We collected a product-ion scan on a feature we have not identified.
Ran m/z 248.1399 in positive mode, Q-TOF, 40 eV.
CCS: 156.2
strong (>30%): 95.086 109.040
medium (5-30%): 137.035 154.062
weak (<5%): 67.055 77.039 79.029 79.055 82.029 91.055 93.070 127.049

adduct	[M+H-H2O]+
formula	C13H19N3O3
smiles	COc1cncc(C(=O)NCC2(O)CCCCC2)n1
